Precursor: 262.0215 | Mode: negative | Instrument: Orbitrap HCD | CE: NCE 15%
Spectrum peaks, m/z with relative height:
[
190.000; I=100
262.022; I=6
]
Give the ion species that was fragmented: [M-H]-
Proposed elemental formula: C9H13NO4S2
Substructure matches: carboxylic acid, sulfonamide, thiophene
Elucidated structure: Cc1ccc(S(=O)(=O)N(C)CCC(=O)O)s1
